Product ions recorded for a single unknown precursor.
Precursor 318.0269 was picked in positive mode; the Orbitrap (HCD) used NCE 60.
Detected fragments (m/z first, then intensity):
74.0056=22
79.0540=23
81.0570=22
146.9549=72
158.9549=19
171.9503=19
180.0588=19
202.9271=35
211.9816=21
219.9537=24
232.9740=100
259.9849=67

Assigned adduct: [M+H]+. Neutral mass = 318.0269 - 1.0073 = 317.0196 Da.
The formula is C11H16BrN3OS (-0.4 ppm, RDBE 5).
Fragment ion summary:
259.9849 C8H11BrN3S+, loss of C3H6O
219.9537 C5H7BrN3S+, loss of C6H10O
211.9816 C7H7BrN3+, loss of C4H10OS
202.9271 C5H4BrN2S+, loss of C6H13NO
180.0588 C8H10N3S+, loss of C3H7BrO
171.9503 C4H3BrN3+, loss of C7H14OS
158.9549 C4H4BrN2+, loss of C7H13NOS
81.0570 C5H7N+, loss of C6H10BrN2OS
79.0540 C6H7+, loss of C5H10BrN3OS
Fragmentation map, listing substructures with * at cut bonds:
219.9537 *N(*)c1nc(SC)ncc1Br
202.9271 *c1nc(SC)ncc1Br
158.9549 *c1ncc(Br)c(*)n1
The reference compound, CSc1ncc(Br)c(N2CC(C)OC(C)C2)n1, has the formula C11H16BrN3OS.
